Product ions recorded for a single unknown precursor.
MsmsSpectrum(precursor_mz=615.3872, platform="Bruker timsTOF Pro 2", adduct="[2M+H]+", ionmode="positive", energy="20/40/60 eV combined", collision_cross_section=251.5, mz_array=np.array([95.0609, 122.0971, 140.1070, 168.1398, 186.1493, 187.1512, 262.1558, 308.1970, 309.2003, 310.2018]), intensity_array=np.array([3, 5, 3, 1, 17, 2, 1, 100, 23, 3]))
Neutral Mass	307.1896
Precursor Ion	C32H51N6O6+
Fragments	308.1970 C16H26N3O3+, 186.1493 C10H20NO2+, 122.0971 C8H12N+, 95.0609 C5H7N2+
Formula	C16H25N3O3
Rdbe	6
Groups	amide, alcohol, piperidine, pyrazole
Smiles	CCOC1CC(O)C12CCN(C(=O)Cc1cc(C)[nH]n1)CC2
Name	1-{1-ethoxy-3-hydroxy-7-azaspiro[3.5]nonan-7-yl}-2-(5-methyl-1H-pyrazol-3-yl)ethan-1-one
